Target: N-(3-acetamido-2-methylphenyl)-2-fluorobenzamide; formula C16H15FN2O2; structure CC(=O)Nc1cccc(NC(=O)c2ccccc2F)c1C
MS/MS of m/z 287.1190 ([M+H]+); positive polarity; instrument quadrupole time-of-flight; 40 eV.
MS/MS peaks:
79.0539|34
95.0292|138
106.0652|88
107.0491|66
123.0244|1000
124.0761|103
227.0982|61
228.0822|38
